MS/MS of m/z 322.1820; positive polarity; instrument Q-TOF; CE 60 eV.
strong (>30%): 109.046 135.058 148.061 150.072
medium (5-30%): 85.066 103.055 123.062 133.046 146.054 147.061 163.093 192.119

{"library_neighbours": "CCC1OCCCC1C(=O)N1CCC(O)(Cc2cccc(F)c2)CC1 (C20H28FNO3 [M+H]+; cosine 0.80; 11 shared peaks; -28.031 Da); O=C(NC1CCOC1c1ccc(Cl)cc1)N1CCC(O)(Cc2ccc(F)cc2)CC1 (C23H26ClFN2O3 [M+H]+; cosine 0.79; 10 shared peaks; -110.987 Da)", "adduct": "[M+H]+", "formula": "C18H24FNO3", "fragments": "150.072 C9H9FN+, 133.046 C9H6F+, 109.046 C7H6F+", "diagnostic_ions": "109.046 = fluorobenzyl", "smiles": "c1ccc(CC2(O)CCN(C(=O)C3CCCOC3)CC2)c(F)c1"}
